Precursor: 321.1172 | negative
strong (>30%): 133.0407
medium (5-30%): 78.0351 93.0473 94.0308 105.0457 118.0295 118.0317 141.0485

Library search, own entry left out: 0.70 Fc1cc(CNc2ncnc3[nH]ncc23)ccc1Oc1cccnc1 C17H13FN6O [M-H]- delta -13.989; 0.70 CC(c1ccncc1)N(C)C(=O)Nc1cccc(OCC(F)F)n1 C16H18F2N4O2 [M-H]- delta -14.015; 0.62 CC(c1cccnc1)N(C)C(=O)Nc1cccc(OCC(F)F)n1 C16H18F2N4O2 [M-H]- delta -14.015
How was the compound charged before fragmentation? [M-H]-
Candidate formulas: C15H16F2N4O2 (+1.1 ppm), C14H20F2O6 (+5.2 ppm), C17H23ClN2S (-8.0 ppm), C17H19FO5 (+8.8 ppm); 52 CHNOPSFCl formulas within 10 ppm
Give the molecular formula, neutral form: C15H16F2N4O2
Detected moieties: urea, pyridine
SMILES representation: CN(Cc1ccncc1)C(=O)Nc1cccc(OCC(F)F)n1
Exam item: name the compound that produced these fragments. 1-[6-(2,2-difluoroethoxy)pyridin-2-yl]-3-methyl-3-[(pyridin-4-yl)methyl]urea
Instrument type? Bruker timsTOF Pro 2
CE: 60 eV
Collision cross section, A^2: 175.7
